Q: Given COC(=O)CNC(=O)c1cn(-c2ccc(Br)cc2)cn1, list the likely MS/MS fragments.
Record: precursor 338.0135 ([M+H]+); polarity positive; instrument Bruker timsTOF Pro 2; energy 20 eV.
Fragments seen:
{"productMz": [248.966, 277.992, 292.008, 338.013],
 "y": [100, 28, 6, 23],
 "assignment": ["C10H6BrN2O+", "C11H9BrN3O+", "C12H11BrN3O+", "C13H13BrN3O3+"]}
CCS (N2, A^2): 174.7
